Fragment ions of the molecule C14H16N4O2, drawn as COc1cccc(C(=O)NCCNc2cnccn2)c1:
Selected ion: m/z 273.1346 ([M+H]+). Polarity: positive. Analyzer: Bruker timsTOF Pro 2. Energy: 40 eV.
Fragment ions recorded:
135.0445 100
107.0494 71
77.0386 37
178.0868 15
92.0257 14
122.0715 9
79.0541 4
